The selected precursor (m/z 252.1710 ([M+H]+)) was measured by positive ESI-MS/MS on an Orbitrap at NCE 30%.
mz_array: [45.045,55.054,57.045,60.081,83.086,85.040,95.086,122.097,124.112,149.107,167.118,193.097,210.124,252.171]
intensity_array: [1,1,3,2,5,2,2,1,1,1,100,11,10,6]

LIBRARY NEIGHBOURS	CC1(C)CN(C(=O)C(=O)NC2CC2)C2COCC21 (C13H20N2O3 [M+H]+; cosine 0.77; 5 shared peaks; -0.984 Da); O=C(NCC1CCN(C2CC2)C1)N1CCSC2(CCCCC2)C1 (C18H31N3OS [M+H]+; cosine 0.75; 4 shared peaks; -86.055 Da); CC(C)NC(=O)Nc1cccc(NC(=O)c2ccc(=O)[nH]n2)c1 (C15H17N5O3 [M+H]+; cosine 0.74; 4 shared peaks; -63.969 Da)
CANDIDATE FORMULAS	C13H21N3O2 (+1.4 ppm), C10H22FN3O3 (-3.2 ppm), C8H22ClN7 (+4.8 ppm)
FORMULA	C13H21N3O2
PRECURSOR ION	C13H22N3O2+
SMILES	CC(C)NC(=O)Nc1cc(C2(C)CCCC2)on1
